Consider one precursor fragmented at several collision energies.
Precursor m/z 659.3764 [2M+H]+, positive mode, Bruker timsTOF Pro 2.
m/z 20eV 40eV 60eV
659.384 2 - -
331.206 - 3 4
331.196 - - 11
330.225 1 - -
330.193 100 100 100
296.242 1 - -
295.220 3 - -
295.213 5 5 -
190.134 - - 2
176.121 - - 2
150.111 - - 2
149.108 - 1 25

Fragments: 330.193 C17H24N5O2+, 149.108 C9H13N2+
Formula: C17H23N5O2
Smiles: Cn1c(CN2CCc3c(nc(C4CC4)n3C)C2)cc(=O)n(C)c1=O
